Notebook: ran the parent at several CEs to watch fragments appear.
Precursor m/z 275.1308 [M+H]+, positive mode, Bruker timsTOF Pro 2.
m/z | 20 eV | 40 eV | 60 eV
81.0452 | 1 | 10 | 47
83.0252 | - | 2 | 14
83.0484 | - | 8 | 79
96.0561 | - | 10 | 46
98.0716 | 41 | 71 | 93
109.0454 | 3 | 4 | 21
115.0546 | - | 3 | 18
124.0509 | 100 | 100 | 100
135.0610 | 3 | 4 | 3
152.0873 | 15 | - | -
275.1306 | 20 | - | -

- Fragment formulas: 152.0873 C9H11FN+, 124.0509 C5H6N3O+, 115.0546 C9H7+, 109.0454 C7H6F+, 98.0716 C4H8N3+, 96.0561 C4H6N3+, 83.0252 C3H3N2O+, 81.0452 C4H5N2+
- Identify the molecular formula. C14H15FN4O
- Canonical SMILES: Cn1nccc1NC(=O)NC1CC1c1ccc(F)cc1
